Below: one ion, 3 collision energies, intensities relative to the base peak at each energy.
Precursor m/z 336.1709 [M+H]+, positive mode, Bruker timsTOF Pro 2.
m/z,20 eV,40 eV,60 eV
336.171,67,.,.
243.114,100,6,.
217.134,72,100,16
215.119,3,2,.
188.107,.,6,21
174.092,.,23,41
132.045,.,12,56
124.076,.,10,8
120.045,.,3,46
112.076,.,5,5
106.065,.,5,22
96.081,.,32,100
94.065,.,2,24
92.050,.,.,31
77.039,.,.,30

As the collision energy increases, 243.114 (C14H15N2O2+) gives way to 96.081 (C6H10N+) as the dominant ion.
1. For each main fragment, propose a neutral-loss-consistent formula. 243.114 C14H15N2O2+; 217.134 C13H17N2O+; 188.107 C12H14NO+; 174.092 C11H12NO+; 132.045 C8H6NO+; 120.045 C7H6NO+; 106.065 C7H8N+; 96.081 C6H10N+
2. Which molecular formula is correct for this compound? C20H21N3O2
3. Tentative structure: C(=O)(Nc1ccccc1)C1CCN(Cc2nc3ccccc3o2)CC1
4. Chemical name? 1-[(1,3-benzoxazol-2-yl)methyl]-N-phenylpiperidine-4-carboxamide
